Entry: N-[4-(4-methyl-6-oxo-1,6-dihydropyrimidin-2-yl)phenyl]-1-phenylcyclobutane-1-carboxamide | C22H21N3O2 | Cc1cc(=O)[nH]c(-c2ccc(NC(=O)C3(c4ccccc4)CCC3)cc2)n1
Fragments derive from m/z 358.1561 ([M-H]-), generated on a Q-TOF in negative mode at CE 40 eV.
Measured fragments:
strong (>30%): 117.034 226.062 330.124
medium (5-30%): 212.083
weak (<5%): 103.055 184.062
CCS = 198.5
